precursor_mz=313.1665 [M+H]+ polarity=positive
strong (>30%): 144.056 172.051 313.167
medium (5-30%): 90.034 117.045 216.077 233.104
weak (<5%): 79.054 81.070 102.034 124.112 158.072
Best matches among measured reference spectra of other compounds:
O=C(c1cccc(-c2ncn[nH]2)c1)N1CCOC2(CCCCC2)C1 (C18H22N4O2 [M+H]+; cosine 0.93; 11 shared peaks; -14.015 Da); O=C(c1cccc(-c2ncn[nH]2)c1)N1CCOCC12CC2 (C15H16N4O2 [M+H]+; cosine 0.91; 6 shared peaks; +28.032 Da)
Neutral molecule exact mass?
312.1586
Based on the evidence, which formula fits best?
C17H20N4O2
Annotate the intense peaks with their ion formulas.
172.051 C9H6N3O+, 144.056 C8H6N3+, 90.034 C6H4N+
Identify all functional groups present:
amide; benzene ring; morpholine
Exam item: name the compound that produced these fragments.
9-[3-(1H-1,2,4-triazol-5-yl)benzoyl]-6-oxa-9-azaspiro[4.5]decane
Write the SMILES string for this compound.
O=C(c1cccc(-c2ncn[nH]2)c1)N1CCOC2(CCCC2)C1
Instrument:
Bruker timsTOF Pro 2
Which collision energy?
20/40/60 eV combined
CCS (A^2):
175.6
